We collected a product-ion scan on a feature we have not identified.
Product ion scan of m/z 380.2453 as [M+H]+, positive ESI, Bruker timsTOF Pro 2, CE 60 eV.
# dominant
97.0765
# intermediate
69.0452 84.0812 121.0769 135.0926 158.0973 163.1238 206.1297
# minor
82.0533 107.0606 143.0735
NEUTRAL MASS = 379.2372
PRECURSOR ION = C22H30N5O+
FRAGMENTS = 163.1238 C10H15N2+, 97.0765 C5H9N2+, 84.0812 C5H10N+
DIAGNOSTIC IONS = 84.0812 = tetrahydropyridinium (piperidine type)
FORMULA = C22H29N5O
RDBE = 11
GROUPS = urea, benzene ring, indole, piperidine, imidazole
SMILES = CCn1ccnc1C1CCCCN1C(=O)NCCc1c[nH]c2cccc(C)c12
